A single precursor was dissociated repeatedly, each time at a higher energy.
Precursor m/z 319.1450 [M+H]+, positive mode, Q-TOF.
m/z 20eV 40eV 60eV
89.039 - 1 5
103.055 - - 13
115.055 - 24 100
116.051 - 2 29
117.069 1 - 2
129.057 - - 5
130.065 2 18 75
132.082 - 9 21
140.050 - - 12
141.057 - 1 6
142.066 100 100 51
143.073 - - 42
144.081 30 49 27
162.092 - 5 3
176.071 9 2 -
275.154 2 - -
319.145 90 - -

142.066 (C10H8N+) dominates at low energy and 115.055 (C9H7+) at high energy.
FRAGMENTS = 144.081 C10H10N+, 143.073 C10H9N+, 142.066 C10H8N+, 140.050 C10H6N+, 132.082 C9H10N+, 130.065 C9H8N+, 116.051 C8H6N+, 115.055 C9H7+
FORMULA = C20H18N2O2
SMILES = C1c2ccccc2CC(C(=O)O)N1Cc1cncc2ccccc12
